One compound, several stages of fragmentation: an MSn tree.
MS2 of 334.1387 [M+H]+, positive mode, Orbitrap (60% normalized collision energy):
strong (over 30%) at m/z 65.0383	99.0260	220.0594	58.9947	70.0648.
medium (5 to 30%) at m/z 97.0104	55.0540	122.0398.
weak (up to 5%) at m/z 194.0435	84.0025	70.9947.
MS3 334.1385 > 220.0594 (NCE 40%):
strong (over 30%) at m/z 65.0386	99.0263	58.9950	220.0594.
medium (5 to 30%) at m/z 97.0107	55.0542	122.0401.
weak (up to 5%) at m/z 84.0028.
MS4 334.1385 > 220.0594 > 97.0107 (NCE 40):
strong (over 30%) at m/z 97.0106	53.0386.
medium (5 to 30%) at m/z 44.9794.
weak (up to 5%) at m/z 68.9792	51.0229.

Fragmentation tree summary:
C17H21FN3OS+ -(C5H10N2O)-> C12H11FNS+
FORMULA: C17H20FN3OS
SMILES: Cc1nc(-c2ccc(F)cc2)sc1C(C)NC(=O)C1CCCN1
